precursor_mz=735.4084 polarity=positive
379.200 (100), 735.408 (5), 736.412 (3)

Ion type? [2M+Na]+. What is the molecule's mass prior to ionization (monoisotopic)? 356.2100. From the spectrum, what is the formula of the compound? C21H28N2O3. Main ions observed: 379.200 C21H28N2NaO3+. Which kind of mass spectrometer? Bruker timsTOF Pro 2. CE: 20 eV. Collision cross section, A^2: 259.1.
